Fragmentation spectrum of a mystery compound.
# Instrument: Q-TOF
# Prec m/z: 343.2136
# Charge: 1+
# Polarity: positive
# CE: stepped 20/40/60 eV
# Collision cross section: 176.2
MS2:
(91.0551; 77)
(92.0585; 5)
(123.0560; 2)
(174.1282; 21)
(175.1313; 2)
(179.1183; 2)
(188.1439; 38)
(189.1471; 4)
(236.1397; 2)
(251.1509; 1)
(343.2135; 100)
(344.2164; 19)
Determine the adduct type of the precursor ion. [M+H]+. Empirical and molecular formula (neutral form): C19H26N4O2. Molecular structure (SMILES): CN(CC1CCCCN1Cc1ccccc1)c1cc(=O)n(C)c(=O)[nH]1.
